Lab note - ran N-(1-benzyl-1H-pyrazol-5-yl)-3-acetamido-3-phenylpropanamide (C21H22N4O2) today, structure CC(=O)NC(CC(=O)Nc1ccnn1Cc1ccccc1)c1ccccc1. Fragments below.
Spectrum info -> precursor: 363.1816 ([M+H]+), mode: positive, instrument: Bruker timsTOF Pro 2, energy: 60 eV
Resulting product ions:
77.0388 3 = C6H5+ | 79.0545 3 = C6H7+ | 91.0545 100 = C7H7+ | 96.0557 3 = C4H6N3+ | 103.0548 13 = C8H7+ | 106.0654 18 = C7H8N+ | 131.0497 7 = C9H7O+
